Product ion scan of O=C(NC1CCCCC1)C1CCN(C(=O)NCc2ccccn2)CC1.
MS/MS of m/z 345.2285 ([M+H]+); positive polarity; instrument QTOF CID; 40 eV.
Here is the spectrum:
strong (>30%): 92.0501 [C6H6N+] 112.0766 [C6H10NO+] 135.0562 [C7H7N2O+] 211.1814 [C12H23N2O+]
medium (5-30%): 84.0811 [C5H10N+] 100.1128 [C6H14N+]
weak (<5%): 94.0660 [C6H8N+] 111.0923 [C6H11N2+]
